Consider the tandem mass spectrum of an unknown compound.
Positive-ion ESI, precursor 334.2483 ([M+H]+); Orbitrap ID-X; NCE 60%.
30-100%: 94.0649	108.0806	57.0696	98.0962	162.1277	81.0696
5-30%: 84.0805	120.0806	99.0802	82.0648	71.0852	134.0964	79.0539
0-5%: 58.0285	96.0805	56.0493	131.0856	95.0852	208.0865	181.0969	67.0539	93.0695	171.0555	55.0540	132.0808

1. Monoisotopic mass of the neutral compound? 333.2416
2. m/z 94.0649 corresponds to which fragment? C6H8N+
3. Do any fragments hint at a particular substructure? 57.0696 = butyl cation
4. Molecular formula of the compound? C19H31N3O2
5. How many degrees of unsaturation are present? 6
6. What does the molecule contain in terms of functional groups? amide
7. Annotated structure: Cn1cccc1C1CCCCCN1C(=O)CNC(=O)CC(C)(C)C
